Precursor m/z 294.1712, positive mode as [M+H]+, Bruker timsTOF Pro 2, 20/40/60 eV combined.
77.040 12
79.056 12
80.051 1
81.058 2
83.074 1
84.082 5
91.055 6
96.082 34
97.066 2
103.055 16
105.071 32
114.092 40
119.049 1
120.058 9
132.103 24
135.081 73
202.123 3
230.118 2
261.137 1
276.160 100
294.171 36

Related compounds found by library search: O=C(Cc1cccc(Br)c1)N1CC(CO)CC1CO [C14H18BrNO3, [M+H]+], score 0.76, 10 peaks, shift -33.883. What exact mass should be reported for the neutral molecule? 293.1627. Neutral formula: C16H23NO4. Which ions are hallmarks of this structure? 91.055 = benzyl/tropylium; 77.040 = phenyl. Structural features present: amide, alcohol, methoxy, benzene ring, pyrrolidine. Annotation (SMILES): COc1cccc(C(C)C(=O)N2CCCC2(CO)CO)c1. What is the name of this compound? 1-[2,2-bis(hydroxymethyl)pyrrolidin-1-yl]-2-(3-methoxyphenyl)propan-1-one.
